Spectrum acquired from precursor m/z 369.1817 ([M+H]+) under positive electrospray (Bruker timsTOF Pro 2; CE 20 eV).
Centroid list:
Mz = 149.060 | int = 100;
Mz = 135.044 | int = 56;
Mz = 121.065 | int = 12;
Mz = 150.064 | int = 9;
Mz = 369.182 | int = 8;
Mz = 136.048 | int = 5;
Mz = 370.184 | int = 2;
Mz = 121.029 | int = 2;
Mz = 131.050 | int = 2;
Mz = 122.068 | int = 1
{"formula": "C21H24N2O4", "smiles": "CCOc1ccccc1C(=O)N1CCN(C(=O)c2ccc(OC)cc2)CC1"}
